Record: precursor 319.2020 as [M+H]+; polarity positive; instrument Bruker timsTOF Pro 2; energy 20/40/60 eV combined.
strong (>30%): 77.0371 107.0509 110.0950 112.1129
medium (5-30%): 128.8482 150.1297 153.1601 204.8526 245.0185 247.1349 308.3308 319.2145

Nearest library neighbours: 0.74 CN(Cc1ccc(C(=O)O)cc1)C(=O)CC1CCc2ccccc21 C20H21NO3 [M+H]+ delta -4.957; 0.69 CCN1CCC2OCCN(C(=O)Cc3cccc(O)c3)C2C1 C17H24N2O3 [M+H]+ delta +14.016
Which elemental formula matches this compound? C18H26N2O3
Fragment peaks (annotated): 112.1129 C7H14N+; 110.0950 C7H12N+; 77.0371 C6H5+
Candidate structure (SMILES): CCN1CCC2OCCN(C(=O)CCc3ccc(O)cc3)C2C1
